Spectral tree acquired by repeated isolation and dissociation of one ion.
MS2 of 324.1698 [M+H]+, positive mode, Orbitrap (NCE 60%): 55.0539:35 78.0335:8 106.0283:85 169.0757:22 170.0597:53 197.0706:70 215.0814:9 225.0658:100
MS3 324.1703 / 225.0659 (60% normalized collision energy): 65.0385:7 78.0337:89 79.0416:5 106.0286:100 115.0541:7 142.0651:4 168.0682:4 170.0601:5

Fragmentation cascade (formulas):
C19H22N3O2+, minus C6H13N gives C13H9N2O2+
Formula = C19H21N3O2
Smiles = c1cncc(C(=O)Nc2cccc(C(=O)NC3CCCCC3)c2)c1
